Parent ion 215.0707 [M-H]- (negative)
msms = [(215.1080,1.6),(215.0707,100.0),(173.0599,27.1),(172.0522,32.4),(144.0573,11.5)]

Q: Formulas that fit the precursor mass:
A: C8H13ClN4O (+0.9 ppm), C7H13N4O2P (+1.7 ppm), C11H14F2S (-2.1 ppm), C13H12O3 (-3.1 ppm), C6H9FN6O2 (+4.0 ppm); 7 CHNOPSFCl formulas within 5 ppm
Q: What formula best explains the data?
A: C13H12O3
Q: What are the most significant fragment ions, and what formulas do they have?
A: 173.0599 C11H9O2-; 172.0522 C11H8O2-; 144.0573 C10H8O-
Q: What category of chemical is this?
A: Naphthalenes
Q: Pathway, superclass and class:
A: Polyketides > Naphthalenes > Naphthalenes and derivatives
Q: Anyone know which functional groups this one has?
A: ketone, phenol, benzene ring
Q: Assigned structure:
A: CC(=O)c1c(C)cc2cccc(O)c2c1O
Q: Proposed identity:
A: Nepodin
Q: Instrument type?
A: Orbitrap ID-X
Q: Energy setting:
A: NCE 20/60 merged
